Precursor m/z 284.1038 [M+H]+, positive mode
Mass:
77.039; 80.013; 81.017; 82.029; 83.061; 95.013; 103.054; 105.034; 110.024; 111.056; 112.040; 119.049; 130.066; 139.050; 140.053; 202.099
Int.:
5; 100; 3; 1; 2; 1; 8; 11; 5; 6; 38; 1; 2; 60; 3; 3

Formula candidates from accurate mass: C15H13N3O3 (+2.9 ppm), C9H15F2N3O5 (-5.1 ppm), C7H18ClN7OS (-5.9 ppm), C12H17N3O3S (-9.0 ppm); 29 CHNOPSFCl formulas within 10 ppm. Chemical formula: C15H13N3O3. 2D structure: COc1ccc(=O)n(Cc2cc(-c3ccccc3)on2)n1. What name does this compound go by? 6-methoxy-2-[(5-phenyl-1,2-oxazol-3-yl)methyl]-2,3-dihydropyridazin-3-one. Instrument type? Bruker timsTOF Pro 2. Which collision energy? 40 eV. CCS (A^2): 162.2.
